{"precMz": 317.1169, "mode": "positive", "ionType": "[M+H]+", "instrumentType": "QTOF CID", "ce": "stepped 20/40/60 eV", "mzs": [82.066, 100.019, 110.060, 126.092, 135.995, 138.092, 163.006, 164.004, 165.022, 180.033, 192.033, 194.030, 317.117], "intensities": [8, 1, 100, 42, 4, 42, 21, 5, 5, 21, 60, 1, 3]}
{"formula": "C16H17ClN4O", "groups": "aniline nitrogen, benzene ring, aryl chloride", "smiles": "CCc1noc(CC)c1CNc1cnc2cc(Cl)ccc2n1"}
